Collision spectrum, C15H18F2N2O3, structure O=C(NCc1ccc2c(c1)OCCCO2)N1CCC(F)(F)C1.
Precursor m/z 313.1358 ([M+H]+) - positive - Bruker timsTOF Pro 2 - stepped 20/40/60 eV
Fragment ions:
77.039 (8, C6H5+), 79.054 (4, C6H7+), 86.040 (4, C4H5FN+), 91.054 (2, C7H7+), 94.029 (2, C5H4NO+), 105.034 (4, C7H5O+), 107.049 (3, C7H7O+), 114.035 (4, C5H5FNO+), 117.070 (4, C9H9+), 123.045 (9), 134.042 (54, C5H6F2NO+), 135.045 (37, C8H7O2+), 163.076 (100, C10H11O2+), 313.136 (4, C15H19F2N2O3+)
Collision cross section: 172.2
